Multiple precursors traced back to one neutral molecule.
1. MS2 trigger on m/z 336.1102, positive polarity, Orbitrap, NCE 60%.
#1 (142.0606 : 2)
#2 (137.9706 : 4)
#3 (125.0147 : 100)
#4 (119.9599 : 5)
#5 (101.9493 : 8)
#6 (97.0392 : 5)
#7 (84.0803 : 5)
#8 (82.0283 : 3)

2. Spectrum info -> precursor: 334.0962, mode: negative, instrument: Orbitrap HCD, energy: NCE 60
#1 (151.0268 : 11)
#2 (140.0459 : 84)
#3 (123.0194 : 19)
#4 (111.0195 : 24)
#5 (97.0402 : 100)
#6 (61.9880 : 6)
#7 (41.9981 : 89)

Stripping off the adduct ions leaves 335.1029 from 336.1102 as [M+H]+, 335.1035 from 334.0962 as [M-H]-.
formula	C16H18ClN3O3
fragments	from the [M-H]- precursor, 140.0459 C5H6N3O2-; 123.0194 C5H3N2O2-; 111.0195 C4H3N2O2-; 97.0402 C4H5N2O-; 41.9981 CNO-
smiles	CCCC(C(=O)NCc1cc(=O)[nH]c(=O)[nH]1)c1ccc(Cl)cc1
